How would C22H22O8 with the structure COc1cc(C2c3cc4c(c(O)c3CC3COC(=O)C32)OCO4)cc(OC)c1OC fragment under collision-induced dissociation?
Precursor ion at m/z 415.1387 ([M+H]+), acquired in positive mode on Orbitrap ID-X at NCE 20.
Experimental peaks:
# Mass	Rel. Int.	assignment
145.065	56	C10H9O+
173.060	80	C11H9O2+
189.055	71	C11H9O3+
203.071	250	C12H11O3+
247.060	1000	C13H11O5+
